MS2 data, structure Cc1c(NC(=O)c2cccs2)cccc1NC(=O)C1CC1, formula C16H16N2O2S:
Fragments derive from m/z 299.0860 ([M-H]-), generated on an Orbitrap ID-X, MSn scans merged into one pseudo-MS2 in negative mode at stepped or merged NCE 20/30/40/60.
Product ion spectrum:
1) 41.998  16
2) 82.995  20
3) 146.049  3
4) 147.056  47
5) 197.072  30
6) 215.082  100
7) 299.085  24
